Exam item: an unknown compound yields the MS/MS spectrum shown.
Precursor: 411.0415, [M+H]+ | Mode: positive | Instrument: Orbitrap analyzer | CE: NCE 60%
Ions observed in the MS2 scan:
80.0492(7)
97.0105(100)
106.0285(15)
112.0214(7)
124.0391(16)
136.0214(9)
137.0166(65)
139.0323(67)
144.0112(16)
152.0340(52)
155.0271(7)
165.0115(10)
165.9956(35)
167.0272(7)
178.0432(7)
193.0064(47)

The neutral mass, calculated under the [M+H]+ assumption, is 411.0415 - 1.0073 = 410.0342 Da.
Neutral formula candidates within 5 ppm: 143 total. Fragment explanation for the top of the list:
C10H14F4N4O5S2 +0.1 ppm, 100%
C12H12F2N4O8S -0.4 ppm, 100%
C15H14N4O6S2 -3.1 ppm, 100%
Candidate C15H14N4O6S2 preferred (-3.1 ppm, RDBE 11); candidates such as C10H14F4N4O5S2 achieve the same coverage only with more heteroatom kinds.
Which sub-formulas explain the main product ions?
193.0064 C8H5N2O2S+, loss of C7H10N2O4S
165.9956 C7H4NO2S+, loss of C8H11N3O4S
165.0115 C7H5N2OS+, loss of C8H10N2O5S
152.0340 C7H6NO3+, loss of C8H9N3O3S2
144.0112 C5H6NO2S+, loss of C10H9N3O4S
139.0323 C6H7N2S+, loss of C9H8N2O6S
137.0166 C6H5N2S+, loss of C9H10N2O6S
124.0391 C6H6NO2+, loss of C9H9N3O4S2
106.0285 C6H4NO+, loss of C9H11N3O5S2
Output: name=ceftibuten; formula=C15H14N4O6S2; smiles=Nc1nc(C(=CCC(=O)O)C(=O)NC2C(=O)N3C(C(=O)O)=CCSC23)cs1
Is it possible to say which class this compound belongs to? Beta lactams
